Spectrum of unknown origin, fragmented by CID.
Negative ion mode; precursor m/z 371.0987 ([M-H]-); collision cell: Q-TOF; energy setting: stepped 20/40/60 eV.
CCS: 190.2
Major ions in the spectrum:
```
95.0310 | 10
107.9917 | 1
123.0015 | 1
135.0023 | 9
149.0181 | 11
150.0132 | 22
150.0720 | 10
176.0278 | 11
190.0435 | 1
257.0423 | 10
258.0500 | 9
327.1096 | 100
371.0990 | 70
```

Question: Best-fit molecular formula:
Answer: C18H17FN4O2S
Question: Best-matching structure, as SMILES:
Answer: n1cnc2sccc2c1N1CCN(Cc2ccc(F)cc2C(=O)O)CC1
